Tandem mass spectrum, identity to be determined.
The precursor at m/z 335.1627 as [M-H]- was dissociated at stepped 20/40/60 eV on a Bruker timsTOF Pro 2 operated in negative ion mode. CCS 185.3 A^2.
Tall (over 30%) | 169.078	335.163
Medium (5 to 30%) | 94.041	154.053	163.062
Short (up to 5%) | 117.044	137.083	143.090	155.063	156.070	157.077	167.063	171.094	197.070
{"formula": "C18H20N6O", "smiles": "C(=O)(Cn1c(C2CC2)nc2ccccc21)NCCNc1ncccn1"}
